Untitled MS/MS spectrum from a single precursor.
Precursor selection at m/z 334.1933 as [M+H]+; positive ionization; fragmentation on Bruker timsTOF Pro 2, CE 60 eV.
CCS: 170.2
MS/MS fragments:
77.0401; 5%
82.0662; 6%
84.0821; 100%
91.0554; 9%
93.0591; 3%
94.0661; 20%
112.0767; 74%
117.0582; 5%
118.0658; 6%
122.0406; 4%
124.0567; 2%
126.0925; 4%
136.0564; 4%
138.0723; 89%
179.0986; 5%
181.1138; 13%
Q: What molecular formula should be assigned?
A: C18H24FN3O2
Q: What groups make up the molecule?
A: amide, aniline nitrogen, benzene ring, piperidine, piperazine, aryl fluoride
Q: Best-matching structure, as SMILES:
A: CC(=O)N1CCC(C(=O)N2CCN(c3ccccc3F)CC2)CC1
Q: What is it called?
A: 1-{4-[4-(2-fluorophenyl)piperazine-1-carbonyl]piperidin-1-yl}ethan-1-one
